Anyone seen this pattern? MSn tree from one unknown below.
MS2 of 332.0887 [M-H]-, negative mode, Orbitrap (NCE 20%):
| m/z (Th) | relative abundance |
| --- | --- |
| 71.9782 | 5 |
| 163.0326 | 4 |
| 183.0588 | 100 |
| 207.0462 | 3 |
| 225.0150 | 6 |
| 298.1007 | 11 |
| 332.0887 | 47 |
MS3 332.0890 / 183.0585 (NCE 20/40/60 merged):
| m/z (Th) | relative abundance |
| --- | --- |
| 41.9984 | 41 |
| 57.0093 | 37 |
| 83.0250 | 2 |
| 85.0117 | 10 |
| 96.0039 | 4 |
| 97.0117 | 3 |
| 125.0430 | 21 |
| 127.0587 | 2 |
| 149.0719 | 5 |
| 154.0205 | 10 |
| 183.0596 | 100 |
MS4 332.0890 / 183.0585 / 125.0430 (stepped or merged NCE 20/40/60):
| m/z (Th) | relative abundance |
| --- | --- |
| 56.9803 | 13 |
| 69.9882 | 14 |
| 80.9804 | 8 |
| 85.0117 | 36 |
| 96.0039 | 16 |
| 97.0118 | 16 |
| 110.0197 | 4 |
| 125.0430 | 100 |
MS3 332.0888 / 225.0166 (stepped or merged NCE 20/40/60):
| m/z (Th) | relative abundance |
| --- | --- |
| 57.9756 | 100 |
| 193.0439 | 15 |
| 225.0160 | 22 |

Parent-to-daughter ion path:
C16H18N3OS2-, minus C8H7NS gives C8H11N2OS-, minus CH2N2O gives C7H9S-
C16H18N3OS2-, minus C7H9N gives C9H9N2OS2-
Formula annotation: C16H19N3OS2. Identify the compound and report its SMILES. CCc1c(C(=O)NNC(=S)NCc2ccccc2)csc1C.
